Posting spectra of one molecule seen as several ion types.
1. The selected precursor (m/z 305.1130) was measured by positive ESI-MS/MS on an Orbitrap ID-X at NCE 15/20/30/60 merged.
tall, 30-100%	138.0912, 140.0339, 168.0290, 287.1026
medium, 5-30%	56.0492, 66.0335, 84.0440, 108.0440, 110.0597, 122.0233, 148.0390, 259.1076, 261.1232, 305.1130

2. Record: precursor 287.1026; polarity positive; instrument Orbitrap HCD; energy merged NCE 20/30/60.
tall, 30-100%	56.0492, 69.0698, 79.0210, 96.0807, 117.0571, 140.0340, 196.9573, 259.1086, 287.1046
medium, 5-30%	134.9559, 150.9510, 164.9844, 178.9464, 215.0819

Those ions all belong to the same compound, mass 304.1057 from 305.1130 as [M+H]+, 304.1059 from 287.1026 as [M+H-H2O]+.
Q: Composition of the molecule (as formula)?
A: C15H16N2O5
Q: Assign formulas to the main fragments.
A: from the [M+H-H2O]+ precursor, 259.1086 C14H15N2O3+; 140.0340 C6H6NO3+; 117.0571 C8H7N+; 96.0807 C6H10N+; 56.0492 C3H6N+
Q: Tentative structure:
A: CCOc1ccc(NC(=O)CCc2ocnc2C(=O)O)cc1
